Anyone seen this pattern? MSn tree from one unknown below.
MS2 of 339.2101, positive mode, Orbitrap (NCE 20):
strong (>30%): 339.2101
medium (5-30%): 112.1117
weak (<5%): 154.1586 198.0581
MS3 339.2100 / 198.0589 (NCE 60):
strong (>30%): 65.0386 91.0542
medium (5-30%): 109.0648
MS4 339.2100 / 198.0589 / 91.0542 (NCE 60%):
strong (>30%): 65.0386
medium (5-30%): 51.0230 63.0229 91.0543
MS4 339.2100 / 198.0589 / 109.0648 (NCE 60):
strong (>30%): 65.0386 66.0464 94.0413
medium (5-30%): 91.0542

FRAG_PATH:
C18H31N2O2S+, minus C9H19N gives C9H12NO2S+, minus C2H5NO2S gives C7H7+
1. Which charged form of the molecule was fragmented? [M+H]+
2. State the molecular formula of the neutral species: C18H30N2O2S
3. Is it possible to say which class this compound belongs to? Benzenoids > Benzene and substituted derivatives > Benzenesulfonamides
4. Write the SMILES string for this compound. Cc1cccc(S(=O)(=O)N(C)C(C)CCN2CCC(C)CC2)c1
